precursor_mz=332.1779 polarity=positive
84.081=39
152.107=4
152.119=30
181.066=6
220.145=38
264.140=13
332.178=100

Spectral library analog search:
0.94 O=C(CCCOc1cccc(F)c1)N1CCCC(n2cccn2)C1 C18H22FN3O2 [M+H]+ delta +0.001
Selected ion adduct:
[M+H]+
Candidate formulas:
C18H22FN3O2 (+3.1 ppm), C10H26FN5O4S (+5.0 ppm), C11H19F2N9O (+7.7 ppm); 36 CHNOPSFCl formulas within 10 ppm
Neutral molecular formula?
C18H22FN3O2
What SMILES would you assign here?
O=C(CCCOc1ccc(F)cc1)N1CCCC(n2cccn2)C1
Which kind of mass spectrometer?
Bruker timsTOF Pro 2
Collision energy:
20 eV
CCS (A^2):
170.8
